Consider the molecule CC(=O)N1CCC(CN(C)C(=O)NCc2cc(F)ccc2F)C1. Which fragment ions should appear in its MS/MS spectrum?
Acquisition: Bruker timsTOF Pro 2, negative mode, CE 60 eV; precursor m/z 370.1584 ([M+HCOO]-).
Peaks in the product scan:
93.0132 52
113.0208 100
128.0142 10
149.0272 4
168.0270 36
